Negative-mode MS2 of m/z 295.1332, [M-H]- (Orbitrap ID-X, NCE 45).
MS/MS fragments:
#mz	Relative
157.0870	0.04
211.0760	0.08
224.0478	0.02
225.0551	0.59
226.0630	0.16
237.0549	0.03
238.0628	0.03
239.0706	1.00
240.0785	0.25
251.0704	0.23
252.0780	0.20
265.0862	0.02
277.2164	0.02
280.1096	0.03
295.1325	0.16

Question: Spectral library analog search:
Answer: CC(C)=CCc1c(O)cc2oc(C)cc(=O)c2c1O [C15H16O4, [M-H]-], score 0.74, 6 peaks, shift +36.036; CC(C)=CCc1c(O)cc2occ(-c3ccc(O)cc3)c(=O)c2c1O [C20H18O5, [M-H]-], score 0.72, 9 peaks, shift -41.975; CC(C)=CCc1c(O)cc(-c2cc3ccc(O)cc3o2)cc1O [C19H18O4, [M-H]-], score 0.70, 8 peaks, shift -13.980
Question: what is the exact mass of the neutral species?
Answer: 296.1412
Question: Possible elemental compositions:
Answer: C14H21ClN4O (+0.3 ppm), C14H20F4O2 (+1.8 ppm), C14H29ClS2 (+1.9 ppm), C19H20O3 (-2.6 ppm), C12H17FN6O2 (+2.6 ppm); 14 CHNOPSFCl formulas within 5 ppm
Question: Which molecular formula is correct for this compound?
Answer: C19H20O3
Question: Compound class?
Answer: Organoheterocyclic compounds > Benzofurans > Dibenzofurans
Question: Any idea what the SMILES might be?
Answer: CC(C)=CCc1c(O)cc2oc3cc(C)cc(O)c3c2c1C
